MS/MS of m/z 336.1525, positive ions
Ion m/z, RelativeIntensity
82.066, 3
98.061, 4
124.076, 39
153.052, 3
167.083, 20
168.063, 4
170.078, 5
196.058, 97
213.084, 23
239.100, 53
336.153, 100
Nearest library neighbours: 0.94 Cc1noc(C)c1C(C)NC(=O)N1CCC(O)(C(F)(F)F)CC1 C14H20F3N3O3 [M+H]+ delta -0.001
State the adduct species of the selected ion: [M+H]+
Monoisotopic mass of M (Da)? 335.1445
Possible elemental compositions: C8H21F3N7O2P (+1.7 ppm), C17H19F2N3O2 (+2.1 ppm), C14H26ClN3O2S (+5.4 ppm), C20H18FN3O (+5.5 ppm), C16H21N3O5 (-8.6 ppm); 45 CHNOPSFCl formulas within 10 ppm
Formula: C17H19F2N3O2
Deduce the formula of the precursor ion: C17H20F2N3O2+
Annotation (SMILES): Cc1noc(C)c1C(C)NC(=O)N1CCc2c(F)cc(F)cc2C1
Instrument: Bruker timsTOF Pro 2
Energy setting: 20 eV
Collision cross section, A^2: 180.5
